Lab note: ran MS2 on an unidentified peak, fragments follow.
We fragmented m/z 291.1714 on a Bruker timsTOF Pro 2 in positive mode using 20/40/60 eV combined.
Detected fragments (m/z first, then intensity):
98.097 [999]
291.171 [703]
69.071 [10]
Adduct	[M+H]+
Neutral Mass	290.1630
Precursor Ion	C16H23N2O3+
Fragments	98.097 C6H12N+
Formula	C16H22N2O3
Rdbe	7
Groups	carboxylic acid, amide, tertiary amine, benzene ring, pyrrolidine
Smiles	CC1CCCN1CC(=O)NC(Cc1ccccc1)C(=O)O
